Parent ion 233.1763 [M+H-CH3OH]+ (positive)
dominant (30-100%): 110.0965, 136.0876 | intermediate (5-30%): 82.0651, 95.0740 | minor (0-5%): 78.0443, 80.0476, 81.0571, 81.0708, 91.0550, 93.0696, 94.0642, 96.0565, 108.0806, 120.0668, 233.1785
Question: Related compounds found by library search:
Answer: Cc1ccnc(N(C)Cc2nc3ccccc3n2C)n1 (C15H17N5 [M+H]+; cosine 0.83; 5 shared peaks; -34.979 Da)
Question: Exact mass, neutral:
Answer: 264.1950
Question: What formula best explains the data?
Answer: C14H24N4O
Question: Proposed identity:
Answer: 3-methoxy-3-methyl-1-({5H,6H,7H,8H-[1,2,4]triazolo[4,3-a]pyridin-3-yl}methyl)piperidine
Question: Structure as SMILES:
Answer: COC1(C)CCCN(Cc2nnc3n2CCCC3)C1
Question: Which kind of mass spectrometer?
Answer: Bruker timsTOF Pro 2
Question: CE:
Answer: 40 eV
Question: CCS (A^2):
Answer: 151.5
